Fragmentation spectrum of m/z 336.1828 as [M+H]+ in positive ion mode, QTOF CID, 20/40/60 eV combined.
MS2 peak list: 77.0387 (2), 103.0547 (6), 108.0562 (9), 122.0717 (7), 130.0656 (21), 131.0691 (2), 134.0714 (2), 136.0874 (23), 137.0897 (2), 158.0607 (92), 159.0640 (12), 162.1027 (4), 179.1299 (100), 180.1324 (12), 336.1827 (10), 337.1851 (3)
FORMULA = C19H21N5O
SMILES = Cc1[nH]c2ccccc2c1C(=O)N1CCCN(c2cccnn2)CC1
NAME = 2-methyl-3-[4-(pyridazin-3-yl)-1,4-diazepane-1-carbonyl]-1H-indole
